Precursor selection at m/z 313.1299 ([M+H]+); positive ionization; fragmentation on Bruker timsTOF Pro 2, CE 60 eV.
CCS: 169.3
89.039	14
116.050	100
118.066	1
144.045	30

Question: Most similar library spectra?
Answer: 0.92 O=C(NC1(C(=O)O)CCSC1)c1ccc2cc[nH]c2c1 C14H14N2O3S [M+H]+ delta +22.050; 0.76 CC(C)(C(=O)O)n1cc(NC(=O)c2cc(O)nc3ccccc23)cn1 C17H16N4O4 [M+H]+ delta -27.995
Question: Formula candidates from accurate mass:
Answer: C16H16N4O3 (+1.2 ppm), C12H21FO8 (+1.9 ppm), C11H25ClN4S2 (+5.5 ppm), C11H22F2N4S2 (-8.9 ppm); 42 CHNOPSFCl formulas within 10 ppm
Question: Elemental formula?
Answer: C16H16N4O3
Question: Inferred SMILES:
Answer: O=C(NC1COCC1Oc1cn[nH]c1)c1ccc2cc[nH]c2c1
Question: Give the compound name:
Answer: N-[(3S,4S)-4-(1H-pyrazol-4-yloxy)oxolan-3-yl]-1H-indole-6-carboxamide
